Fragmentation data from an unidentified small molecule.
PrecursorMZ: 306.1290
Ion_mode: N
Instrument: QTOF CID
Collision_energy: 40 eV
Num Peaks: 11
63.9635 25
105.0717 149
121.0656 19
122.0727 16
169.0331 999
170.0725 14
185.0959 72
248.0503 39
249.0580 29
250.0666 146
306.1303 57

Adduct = [M-H]-
Formula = C15H21N3O2S
Smiles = c1(S(=O)(=O)Nc2ccnn2C(C)(C)C)ccc(CC)cc1
